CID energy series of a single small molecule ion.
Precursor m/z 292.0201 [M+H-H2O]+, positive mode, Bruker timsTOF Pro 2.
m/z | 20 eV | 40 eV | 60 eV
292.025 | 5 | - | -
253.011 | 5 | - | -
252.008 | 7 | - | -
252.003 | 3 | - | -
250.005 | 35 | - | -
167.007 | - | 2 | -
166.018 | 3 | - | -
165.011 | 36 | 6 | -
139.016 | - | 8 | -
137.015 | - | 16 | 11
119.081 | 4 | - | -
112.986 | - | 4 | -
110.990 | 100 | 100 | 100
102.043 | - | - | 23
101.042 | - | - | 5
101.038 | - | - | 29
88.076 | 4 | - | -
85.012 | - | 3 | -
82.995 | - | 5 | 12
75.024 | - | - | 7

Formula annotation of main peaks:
250.005 C12H9ClNOS+, 137.015 C8H6Cl+, 110.990 C5H3OS+, 101.038 C8H5+, 82.995 C4H3S+
Which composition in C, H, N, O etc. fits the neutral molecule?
C14H12ClNO3S
Predicted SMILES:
O=C(O)CC(NC(=O)c1ccsc1)c1ccccc1Cl
What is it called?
3-(2-chlorophenyl)-3-[(thiophen-3-yl)formamido]propanoic acid
